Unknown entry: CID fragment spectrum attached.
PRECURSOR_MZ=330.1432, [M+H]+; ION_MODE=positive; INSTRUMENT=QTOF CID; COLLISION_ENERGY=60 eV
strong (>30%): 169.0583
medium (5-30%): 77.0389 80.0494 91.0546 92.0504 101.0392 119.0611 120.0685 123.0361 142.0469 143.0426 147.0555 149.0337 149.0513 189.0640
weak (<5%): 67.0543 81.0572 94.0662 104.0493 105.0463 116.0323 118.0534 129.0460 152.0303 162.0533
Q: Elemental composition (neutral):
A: C15H18F3N3O2
Q: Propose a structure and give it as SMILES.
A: O=C(C1CCc2[nH]nc(C(F)(F)F)c2C1)N1CC(O)(C2CC2)C1
